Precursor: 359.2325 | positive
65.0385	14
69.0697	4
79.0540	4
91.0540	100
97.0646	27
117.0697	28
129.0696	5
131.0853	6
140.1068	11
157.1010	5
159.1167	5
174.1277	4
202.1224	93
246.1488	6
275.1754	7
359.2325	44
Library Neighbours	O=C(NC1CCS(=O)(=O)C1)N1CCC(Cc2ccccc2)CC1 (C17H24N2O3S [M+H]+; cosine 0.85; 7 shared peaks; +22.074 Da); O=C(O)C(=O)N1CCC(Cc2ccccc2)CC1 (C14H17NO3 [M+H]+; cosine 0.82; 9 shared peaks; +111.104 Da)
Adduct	[M+H]+
Candidate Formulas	C21H30N2O3 (-1.2 ppm), C16H31ClN6O (+1.2 ppm), C14H27FN8O2 (+3.1 ppm); 15 CHNOPSFCl formulas within 5 ppm
Formula	C21H30N2O3
Fragments	275.1754 C16H23N2O2+, 202.1224 C13H16NO+, 140.1068 C8H14NO+, 131.0853 C10H11+, 117.0697 C9H9+, 97.0646 C6H9O+, 91.0540 C7H7+, 65.0385 C5H5+
Diagnostic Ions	91.0540 = benzyl/tropylium
Rdbe	8
Smiles	O=C(N1CCC(Cc2ccccc2)CC1)N1CCOC2(CCCOC2)C1
Instrument	Orbitrap ID-X, MSn scans merged into one pseudo-MS2
Collision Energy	merged NCE 20/30/40/60
